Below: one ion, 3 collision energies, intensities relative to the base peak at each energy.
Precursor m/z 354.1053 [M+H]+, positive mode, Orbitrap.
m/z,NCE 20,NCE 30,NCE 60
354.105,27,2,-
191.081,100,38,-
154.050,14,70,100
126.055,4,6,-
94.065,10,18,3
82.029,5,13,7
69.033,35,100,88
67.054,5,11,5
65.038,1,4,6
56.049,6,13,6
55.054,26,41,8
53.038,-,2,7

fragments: 191.081 C10H11N2O2+, 94.065 C6H8N+, 82.029 C4H4NO+, 69.033 C4H5O+, 56.049 C3H6N+
formula: C16H14F3N3O3
smiles: O=C(c1cc(C2CC2)on1)N1CC(Oc2ccnc(C(F)(F)F)c2)C1
